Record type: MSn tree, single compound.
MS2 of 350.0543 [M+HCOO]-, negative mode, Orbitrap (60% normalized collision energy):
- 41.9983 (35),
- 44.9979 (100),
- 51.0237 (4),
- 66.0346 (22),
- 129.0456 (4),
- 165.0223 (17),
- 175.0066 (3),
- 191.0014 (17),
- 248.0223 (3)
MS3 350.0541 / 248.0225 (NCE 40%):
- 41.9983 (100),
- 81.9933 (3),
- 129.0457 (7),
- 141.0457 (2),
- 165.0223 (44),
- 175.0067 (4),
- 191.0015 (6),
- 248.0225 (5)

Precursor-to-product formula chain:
C15H13ClN3O5-, minus C4H6O3 gives C11H7ClN3O2-
Formula: C14H12ClN3O3
Smiles: Cc1c(N2C(=O)C3C(O)CCN3C2=O)ccc(C#N)c1Cl
